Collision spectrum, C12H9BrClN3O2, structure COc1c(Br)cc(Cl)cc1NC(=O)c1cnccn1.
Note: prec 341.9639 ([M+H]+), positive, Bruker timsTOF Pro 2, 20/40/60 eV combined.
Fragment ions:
79.030 100 C4H3N2+
93.045 4
107.024 31 C5H3N2O+
112.006 2 C6H5Cl+
182.071 2 C11H8N3+
216.034 3 C11H7ClN3+
245.035 9 C12H8ClN3O+
323.955 41 C12H8BrClN3O+
341.962 9 C12H10BrClN3O2+
Ion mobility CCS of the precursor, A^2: 161.8
